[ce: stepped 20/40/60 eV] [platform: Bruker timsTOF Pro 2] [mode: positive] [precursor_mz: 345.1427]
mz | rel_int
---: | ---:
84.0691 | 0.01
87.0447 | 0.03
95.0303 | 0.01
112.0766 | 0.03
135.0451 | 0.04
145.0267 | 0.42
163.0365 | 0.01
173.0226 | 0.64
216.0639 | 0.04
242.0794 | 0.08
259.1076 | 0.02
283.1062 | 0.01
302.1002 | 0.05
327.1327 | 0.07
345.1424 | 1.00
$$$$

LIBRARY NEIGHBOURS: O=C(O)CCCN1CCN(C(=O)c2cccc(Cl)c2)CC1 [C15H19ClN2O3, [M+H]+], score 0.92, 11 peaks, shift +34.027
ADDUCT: [M+H]+
FORMULA: C16H19F3N2O3
FRAGMENTS: 327.1327 C16H18F3N2O2+, 302.1002 C14H15F3NO3+, 242.0794 C12H11F3NO+, 216.0639 C10H9F3NO+, 145.0267 C7H4F3+
NEUTRAL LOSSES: H2O (water) to 327.1327
SMILES: N1(C(=O)c2ccc(C(F)(F)F)cc2)CCN(CCCC(=O)O)CC1
